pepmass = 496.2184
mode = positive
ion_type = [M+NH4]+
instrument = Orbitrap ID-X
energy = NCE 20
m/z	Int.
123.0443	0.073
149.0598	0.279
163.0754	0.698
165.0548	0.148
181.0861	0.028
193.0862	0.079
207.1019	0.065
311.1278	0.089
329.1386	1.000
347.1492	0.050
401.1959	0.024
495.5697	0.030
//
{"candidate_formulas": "C17H27F5N4O6 (-1.0 ppm), C24H30O10 (+1.4 ppm), C18H40ClN2O4PS2 (-2.1 ppm), C18H32F2O12 (-3.4 ppm); 144 CHNOPSFCl formulas within 5 ppm", "formula": "C24H30O10", "fragments": "329.1386 C19H21O5+, 311.1278 C19H19O4+, 165.0548 C9H9O3+, 163.0754 C10H11O2+, 149.0598 C9H9O2+", "class": "Phenylpropanoids and polyketides > Diarylheptanoids > Linear diarylheptanoids", "groups": "ketone; phenol; alcohol; glycoside; benzene ring", "smiles": "O=C(CCc1ccc(O)c(O)c1)CC(CCc1ccc(O)c(O)c1)OC1OCC(O)C(O)C1O", "name": "Oregonin", "main_family": "Betulaceae"}
